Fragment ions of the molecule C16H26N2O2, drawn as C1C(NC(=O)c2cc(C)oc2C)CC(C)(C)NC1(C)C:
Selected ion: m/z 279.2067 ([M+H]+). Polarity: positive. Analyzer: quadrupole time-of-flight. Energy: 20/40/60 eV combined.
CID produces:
{81.0346, 5};{81.0712, 7};{97.0659, 2};{123.0450, 93};{123.1177, 23};{140.0713, 6};{140.1441, 3};{206.1184, 48};{262.1807, 16};{279.2072, 100}
